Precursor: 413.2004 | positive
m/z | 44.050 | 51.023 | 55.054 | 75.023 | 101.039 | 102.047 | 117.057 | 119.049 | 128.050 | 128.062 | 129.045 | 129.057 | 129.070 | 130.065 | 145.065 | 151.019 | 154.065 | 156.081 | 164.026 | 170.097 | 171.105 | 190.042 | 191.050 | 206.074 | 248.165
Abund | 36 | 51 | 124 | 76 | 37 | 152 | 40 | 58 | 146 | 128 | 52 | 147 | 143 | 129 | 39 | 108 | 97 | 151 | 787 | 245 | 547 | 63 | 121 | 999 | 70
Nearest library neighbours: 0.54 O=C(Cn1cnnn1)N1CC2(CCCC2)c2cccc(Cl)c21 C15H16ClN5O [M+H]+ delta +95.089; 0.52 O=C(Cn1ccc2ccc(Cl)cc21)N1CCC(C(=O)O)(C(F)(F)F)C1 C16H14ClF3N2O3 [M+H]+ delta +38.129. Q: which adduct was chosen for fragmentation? [M+H]+. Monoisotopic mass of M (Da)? 412.1918. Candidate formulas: C17H31F3N4S2 (-2.7 ppm), C17H28F4N4OS (+2.7 ppm), C24H29ClN2O2 (+3.3 ppm), C12H29N8O6P (-4.0 ppm); 55 CHNOPSFCl formulas within 5 ppm. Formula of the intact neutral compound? C24H29ClN2O2. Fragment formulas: 206.074 C12H13ClN+, 171.105 C12H13N+, 170.097 C12H12N+, 164.026 C9H7ClN+, 156.081 C11H10N+, 129.057 C9H7N+, 128.050 C9H6N+, 102.047 C8H6+. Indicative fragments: 130.065 = indolylmethyl (quinolinium). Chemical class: Organoheterocyclic compounds > Indoles and derivatives > Indoles. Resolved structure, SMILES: CC(C)(Cc1c[nH]c2ccc(Cl)cc12)NCCOc1ccccc1OCC1CC1. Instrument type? Orbitrap ID-X, MSn scans merged into one pseudo-MS2. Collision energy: merged NCE 20/30/40/60.
